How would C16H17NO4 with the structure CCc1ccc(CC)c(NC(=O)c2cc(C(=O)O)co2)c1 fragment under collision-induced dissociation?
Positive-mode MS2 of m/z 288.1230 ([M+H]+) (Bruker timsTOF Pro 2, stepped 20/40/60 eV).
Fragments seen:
faint (0-5%): 77.040 [C6H5+], 95.014 [C5H3O2+], 103.055 [C8H7+], 113.024 [C5H5O3+], 120.082 [C8H10N+], 133.102 [C10H13+], 148.113 [C10H14N+], 176.108 [C11H14NO+], 270.112 [C16H16NO3+]
moderate (5-30%): 92.998 [C5HO2+], 105.071 [C8H9+], 120.993 [C6HO3+], 232.061 [C12H10NO4+], 260.093 [C14H14NO4+]
intense (30-100%): 139.004 [C6H3O4+], 288.124 [C16H18NO4+]
